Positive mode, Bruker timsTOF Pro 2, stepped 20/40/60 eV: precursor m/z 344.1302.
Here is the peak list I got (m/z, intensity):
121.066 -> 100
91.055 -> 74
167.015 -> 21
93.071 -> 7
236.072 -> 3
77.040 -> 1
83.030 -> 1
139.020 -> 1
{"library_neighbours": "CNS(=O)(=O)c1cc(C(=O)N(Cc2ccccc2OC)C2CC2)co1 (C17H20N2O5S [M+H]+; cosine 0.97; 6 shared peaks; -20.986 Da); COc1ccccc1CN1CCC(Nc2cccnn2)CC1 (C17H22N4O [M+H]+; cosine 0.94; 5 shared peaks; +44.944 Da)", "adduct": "[M+H]+", "formula": "C19H18FNO4", "fragments": "167.015 C8H4FO3+", "smiles": "c1(OC)ccccc1CN(C(=O)c1ccc(C(=O)O)cc1F)C1CC1", "name": "4-{cyclopropyl[(2-methoxyphenyl)methyl]carbamoyl}-3-fluorobenzoic acid"}
